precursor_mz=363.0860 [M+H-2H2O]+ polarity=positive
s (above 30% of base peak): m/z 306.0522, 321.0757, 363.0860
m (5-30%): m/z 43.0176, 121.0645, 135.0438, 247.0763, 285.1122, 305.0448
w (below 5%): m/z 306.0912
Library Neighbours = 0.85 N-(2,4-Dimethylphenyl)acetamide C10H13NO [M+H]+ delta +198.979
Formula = C21H18O8
Fragments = 321.0757 C19H13O5+, 306.0522 C18H10O5+, 43.0176 C2H3O+
Rdbe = 13
Np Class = Polyketides / Polycyclic aromatic polyketides / Anthracyclines
Groups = ketone, phenol, alcohol, methoxy, benzene ring
Name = Daunomycinone
Smiles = COc1cccc2c1C(=O)c1c(O)c3c(c(O)c1C2=O)CC(O)(C(C)=O)CC3O
Main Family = Streptomycetaceae
Instrument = Orbitrap ID-X
Collision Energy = merged NCE 20/30/60
